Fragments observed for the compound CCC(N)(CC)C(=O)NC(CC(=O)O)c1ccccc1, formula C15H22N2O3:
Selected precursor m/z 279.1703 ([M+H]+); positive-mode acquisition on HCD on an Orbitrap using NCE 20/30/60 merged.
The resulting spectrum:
mz,intensity
44.0494,6
69.0697,8
79.0540,6
86.0962,100
107.0490,9
114.0912,2
149.0596,4
279.1707,2
